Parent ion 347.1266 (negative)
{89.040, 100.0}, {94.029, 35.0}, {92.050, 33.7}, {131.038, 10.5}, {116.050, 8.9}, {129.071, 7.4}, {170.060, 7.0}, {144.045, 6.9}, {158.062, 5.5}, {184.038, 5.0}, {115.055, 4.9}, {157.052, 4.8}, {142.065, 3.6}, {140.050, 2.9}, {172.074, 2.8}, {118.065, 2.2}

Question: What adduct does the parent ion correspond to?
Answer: [M-H]-
Question: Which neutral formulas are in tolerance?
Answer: C18H16N6O2 (+1.2 ppm), C13H26ClFO7 (-3.5 ppm), C18H21FN2O2S (+8.9 ppm), C19H21FO5 (-9.8 ppm); 82 CHNOPSFCl formulas within 10 ppm
Question: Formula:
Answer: C18H16N6O2
Question: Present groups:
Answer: amide, lactam, benzene ring
Question: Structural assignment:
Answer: O=C(NC1CCN(c2ccccc2)C1=O)c1ccc(-c2nnn[nH]2)cc1
Question: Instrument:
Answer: Bruker timsTOF Pro 2
Question: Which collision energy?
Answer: 60 eV
Question: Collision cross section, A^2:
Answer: 198.1
